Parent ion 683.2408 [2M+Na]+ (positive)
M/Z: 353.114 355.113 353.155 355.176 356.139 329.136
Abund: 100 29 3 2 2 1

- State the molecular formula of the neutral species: C17H19ClN4O
- Fragment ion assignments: 353.114 C17H19ClN4NaO+
- Instrument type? Bruker timsTOF Pro 2
- Collision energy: stepped 20/40/60 eV
- Collision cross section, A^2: 244.5
